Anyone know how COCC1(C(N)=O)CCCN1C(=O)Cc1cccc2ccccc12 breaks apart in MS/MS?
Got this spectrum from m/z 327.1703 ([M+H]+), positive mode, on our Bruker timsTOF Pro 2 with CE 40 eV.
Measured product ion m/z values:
strong (>30%): 114.0920 141.0705
medium (5-30%): 82.0659
weak (<5%): 85.0659 120.0801 295.1454
CCS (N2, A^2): 249.1
